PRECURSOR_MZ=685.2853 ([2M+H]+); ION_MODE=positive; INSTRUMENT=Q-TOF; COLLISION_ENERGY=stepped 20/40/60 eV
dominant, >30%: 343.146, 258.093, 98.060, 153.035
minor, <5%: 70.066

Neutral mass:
342.1380
Empirical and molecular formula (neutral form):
C19H19FN2O3
Anything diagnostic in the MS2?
70.066 = pyrrolinium (proline/pyrrolidine immonium)
Write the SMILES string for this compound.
COc1cc(C(=O)Nc2ccc(CN3CCCC3=O)cc2)ccc1F
